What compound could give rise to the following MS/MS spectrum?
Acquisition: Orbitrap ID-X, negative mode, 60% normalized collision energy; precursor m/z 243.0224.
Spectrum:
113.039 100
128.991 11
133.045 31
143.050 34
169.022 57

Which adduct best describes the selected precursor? [M-H]-. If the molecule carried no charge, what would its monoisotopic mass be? 244.0303. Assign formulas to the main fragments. 169.022 C9H7ClF-; 143.050 C10H7O-; 133.045 C9H6F-. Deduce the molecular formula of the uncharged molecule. C11H10ClFO3. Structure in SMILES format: O=C(O)C1CCOC1c1ccc(Cl)c(F)c1.
